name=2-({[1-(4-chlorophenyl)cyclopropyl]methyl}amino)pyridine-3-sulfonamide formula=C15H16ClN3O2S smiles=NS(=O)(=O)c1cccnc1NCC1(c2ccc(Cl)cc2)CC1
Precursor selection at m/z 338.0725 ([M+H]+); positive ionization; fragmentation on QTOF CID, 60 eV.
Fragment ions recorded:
125.016:999[C5H5N2S+] 129.071:636[C10H9+] 137.016:531 115.055:423[C9H7+] 130.078:381[C10H10+] 128.063:344[C10H8+] 102.047:341[C8H6+] 93.045:314[C5H5N2+]
Collision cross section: 172.0
